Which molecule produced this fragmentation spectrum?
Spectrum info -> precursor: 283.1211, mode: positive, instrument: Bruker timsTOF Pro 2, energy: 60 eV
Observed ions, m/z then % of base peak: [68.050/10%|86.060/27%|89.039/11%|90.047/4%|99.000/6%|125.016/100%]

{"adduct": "[M+H]+", "neutral_mass": "282.1135", "precursor_ion": "C14H20ClN2O2+", "fragments": "125.016 C7H6Cl+; 89.039 C7H5+; 86.060 C4H8NO+", "formula": "C14H19ClN2O2", "rdbe": "6", "smiles": "CCN(Cc1ccccc1Cl)C(=O)C1CC(O)CN1"}
